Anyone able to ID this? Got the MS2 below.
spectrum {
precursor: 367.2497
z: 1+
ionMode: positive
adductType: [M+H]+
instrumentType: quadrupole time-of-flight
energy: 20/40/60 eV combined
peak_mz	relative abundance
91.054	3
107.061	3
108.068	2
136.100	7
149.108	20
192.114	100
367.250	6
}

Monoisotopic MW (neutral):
366.2420
Ion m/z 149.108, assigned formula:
C9H13N2+
Mass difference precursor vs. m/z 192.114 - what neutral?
C12H17N
Formula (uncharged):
C22H30N4O
Anyone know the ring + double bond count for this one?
10
What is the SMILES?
c1cccc(CC2CCN(C(=O)NCCc3cn4c(n3)CCCC4)CC2)c1
